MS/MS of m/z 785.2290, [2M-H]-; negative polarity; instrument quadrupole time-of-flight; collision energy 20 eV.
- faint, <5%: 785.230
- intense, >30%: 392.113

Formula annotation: C20H18F3NO4. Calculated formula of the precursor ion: C40H35F6N2O8-.
